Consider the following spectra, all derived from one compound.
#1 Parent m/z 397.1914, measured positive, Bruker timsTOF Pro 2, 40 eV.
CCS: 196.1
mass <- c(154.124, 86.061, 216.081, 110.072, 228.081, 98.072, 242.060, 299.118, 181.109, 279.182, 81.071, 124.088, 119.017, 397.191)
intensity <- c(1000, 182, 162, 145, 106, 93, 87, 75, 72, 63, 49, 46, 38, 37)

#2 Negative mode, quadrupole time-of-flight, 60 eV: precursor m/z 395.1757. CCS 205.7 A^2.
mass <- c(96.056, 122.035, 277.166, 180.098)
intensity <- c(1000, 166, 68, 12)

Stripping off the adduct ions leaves 396.1841 from 397.1914 as [M+H]+; 396.1830 from 395.1757 as [M-H]-.
Give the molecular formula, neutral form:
C18H28N4O4S
MS2 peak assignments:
from the [M-H]- precursor, 277.166 C14H21N4O2-; 122.035 C5H4N3O-; 96.056 C4H6N3-
Output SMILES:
Cc1cc(NC(=O)CN2CCOCC3(CCC3)C2)n(C2CCS(=O)(=O)C2)n1
